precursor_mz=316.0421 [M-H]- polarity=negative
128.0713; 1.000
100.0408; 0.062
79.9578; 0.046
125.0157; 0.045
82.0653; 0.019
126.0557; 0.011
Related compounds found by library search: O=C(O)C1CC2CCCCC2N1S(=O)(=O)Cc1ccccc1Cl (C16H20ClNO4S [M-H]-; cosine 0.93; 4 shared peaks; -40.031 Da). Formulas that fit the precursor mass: C10H10F2N5O3P (+1.4 ppm), C9H17FNO6PS (-1.4 ppm), C13H16ClNO4S (+1.6 ppm), C22H7NO2 (+5.4 ppm), C16H12FNO3S (-8.9 ppm); 74 CHNOPSFCl formulas within 10 ppm. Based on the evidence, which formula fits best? C13H16ClNO4S. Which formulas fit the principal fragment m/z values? 128.0713 C6H10NO2-; 125.0157 C7H6Cl-; 100.0408 C4H6NO2-; 79.9578 O3S-. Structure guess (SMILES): CC1CCC(C(=O)O)N1S(=O)(=O)Cc1ccccc1Cl. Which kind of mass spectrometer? Bruker timsTOF Pro 2. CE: 60 eV. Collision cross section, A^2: 165.0.
